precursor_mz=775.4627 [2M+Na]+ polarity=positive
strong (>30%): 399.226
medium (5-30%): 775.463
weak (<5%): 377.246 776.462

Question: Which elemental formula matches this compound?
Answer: C21H32N2O4
Question: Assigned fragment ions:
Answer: 399.226 C21H32N2NaO4+
Question: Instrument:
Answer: Bruker timsTOF Pro 2
Question: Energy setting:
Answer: 20 eV
Question: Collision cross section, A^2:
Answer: 273.6
